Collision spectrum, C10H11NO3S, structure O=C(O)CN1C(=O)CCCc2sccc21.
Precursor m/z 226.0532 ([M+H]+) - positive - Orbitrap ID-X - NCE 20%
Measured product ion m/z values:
intense [> 30 %]: 180.0479 [C9H10NOS+]
moderate [5–30 %]: 152.0530 [C8H10NS+],208.0429 [C10H10NO2S+],226.0535 [C10H12NO3S+]
